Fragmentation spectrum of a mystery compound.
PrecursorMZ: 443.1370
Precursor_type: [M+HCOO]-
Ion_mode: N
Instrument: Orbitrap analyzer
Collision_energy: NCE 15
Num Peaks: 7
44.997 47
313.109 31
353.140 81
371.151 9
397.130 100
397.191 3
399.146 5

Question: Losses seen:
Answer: CO2 (carbon dioxide) to 399.146, CH2O2 (formic acid from the adduct) to 397.130
Question: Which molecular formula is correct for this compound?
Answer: C20H19FN4O4
Question: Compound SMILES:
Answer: N#Cc1c(N2CC3NCCOC3C2)c(F)cc2c(=O)c(C(=O)O)cn(C3CC3)c12
Question: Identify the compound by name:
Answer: Finafloxacin
